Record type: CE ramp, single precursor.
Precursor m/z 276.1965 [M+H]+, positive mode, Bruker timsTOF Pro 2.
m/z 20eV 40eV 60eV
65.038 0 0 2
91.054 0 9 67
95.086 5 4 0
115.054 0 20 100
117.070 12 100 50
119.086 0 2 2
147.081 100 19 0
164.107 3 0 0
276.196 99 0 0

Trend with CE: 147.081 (C10H11O+) dominant early, 115.054 (C9H7+) dominant late.
- Exercise: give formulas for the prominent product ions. 147.081 C10H11O+, 117.070 C9H9+, 115.054 C9H7+, 91.054 C7H7+
- So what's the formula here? C17H25NO2
- Canonical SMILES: OCCC1CCCC1NCc1cccc2c1CCOC2
